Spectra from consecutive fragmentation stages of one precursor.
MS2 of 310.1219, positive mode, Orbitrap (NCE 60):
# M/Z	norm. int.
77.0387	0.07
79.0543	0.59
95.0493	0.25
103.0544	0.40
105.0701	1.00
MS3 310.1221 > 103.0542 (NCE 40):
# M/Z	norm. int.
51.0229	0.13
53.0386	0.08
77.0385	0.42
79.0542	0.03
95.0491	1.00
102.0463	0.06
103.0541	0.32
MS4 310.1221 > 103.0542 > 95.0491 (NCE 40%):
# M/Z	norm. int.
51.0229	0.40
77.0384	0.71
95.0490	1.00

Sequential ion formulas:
C14H20N3O3S+ -(C6H13N3O3S)-> C8H7+
ADDUCT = [M+H]+
FORMULA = C14H19N3O3S
SMILES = CCc1ccccc1S(=O)(=O)Nc1nnc(C(C)(C)C)o1
